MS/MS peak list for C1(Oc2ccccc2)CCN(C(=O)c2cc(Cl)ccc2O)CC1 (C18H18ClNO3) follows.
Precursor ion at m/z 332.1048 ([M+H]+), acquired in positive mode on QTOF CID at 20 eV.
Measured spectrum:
ProductMz    height annotation
=============================
   84.082        60   C5H10N+
  154.990        54 C7H4ClO2+
  178.124       100 C11H16NO+
  196.017         3 C9H7ClNO2+
  238.064        64 C12H13ClNO2+
  332.105        99 C18H19ClNO3+
CCS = 180.9
